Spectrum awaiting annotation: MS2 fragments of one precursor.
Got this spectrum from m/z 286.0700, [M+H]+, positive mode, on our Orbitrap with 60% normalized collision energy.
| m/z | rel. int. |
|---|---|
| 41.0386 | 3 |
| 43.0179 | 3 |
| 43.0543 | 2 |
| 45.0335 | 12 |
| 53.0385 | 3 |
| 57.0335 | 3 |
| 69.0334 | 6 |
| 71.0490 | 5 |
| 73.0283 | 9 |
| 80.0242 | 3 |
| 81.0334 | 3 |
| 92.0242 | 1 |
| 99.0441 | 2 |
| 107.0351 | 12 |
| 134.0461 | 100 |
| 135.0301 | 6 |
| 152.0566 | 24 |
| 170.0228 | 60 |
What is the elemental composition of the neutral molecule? C10H12ClN5O3. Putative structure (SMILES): Nc1nc(Cl)nc2c1ncn2C1CC(O)C(CO)O1. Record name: Cladribine.
